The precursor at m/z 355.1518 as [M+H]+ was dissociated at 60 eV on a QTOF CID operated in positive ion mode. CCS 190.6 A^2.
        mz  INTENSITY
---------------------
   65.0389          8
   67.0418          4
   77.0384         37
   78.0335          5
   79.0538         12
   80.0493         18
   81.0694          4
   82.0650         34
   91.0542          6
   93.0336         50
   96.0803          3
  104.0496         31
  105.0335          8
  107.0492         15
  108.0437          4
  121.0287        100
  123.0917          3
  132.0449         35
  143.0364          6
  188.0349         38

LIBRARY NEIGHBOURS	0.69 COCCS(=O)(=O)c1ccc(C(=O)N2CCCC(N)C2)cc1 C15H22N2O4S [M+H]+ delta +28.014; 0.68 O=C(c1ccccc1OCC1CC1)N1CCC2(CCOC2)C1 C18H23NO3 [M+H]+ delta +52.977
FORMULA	C17H18N6O3
FRAGMENTS	188.0349 C10H6NO3+, 132.0449 C8H6NO+, 93.0336 C6H5O+, 82.0650 C5H8N+, 77.0384 C6H5+
GROUPS	amide; phenol; benzene ring; piperidine
SMILES	O=C(c1cc(-c2cccc(O)c2)on1)N1CCC(Cc2nnn[nH]2)CC1
